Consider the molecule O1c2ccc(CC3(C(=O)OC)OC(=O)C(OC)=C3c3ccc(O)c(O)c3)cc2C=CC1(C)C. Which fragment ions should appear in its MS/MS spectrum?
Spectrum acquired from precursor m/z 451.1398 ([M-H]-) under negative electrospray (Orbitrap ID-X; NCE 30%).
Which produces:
(147.0451 32) [C9H7O2-] (191.0346 93) [C10H7O4-]
(219.0291 34) [C11H7O5-] (221.0085 93)
(247.0237 186) [C12H7O6-] (264.0263 472) [C12H8O7-]
(279.0495 1000) [C13H11O7-] (363.1212 26) [C22H19O5-]
(364.1290 21) [C22H20O5-] (377.1008 636) [C22H17O6-]
(392.1237 25) [C23H20O6-] (451.1377 68) [C25H23O8-]
